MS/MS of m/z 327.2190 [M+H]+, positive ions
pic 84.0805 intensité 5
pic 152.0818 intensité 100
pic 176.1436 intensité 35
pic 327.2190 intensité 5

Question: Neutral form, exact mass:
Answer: 326.2107
Question: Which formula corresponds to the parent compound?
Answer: C19H26N4O
Question: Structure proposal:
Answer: c1c(NC(=O)N2CCC(c3ccccc3C)CC2)c(CC)nn1C
Question: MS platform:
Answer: Orbitrap ID-X
Question: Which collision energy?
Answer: NCE 30%
